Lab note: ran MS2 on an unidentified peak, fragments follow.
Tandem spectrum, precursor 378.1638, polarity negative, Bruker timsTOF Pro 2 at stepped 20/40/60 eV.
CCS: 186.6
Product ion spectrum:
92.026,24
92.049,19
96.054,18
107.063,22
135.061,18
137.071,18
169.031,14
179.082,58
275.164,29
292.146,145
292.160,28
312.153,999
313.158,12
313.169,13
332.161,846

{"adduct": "[M+HCOO]-", "neutral_mass": "333.1664", "precursor_ion": "C16H23F3N3O4-", "formula": "C15H22F3N3O2", "rdbe": "5", "groups": "urea, trifluoromethyl", "smiles": "Cc1noc(C)c1C(C)CNC(=O)N1CC(C)(CC(F)(F)F)C1"}
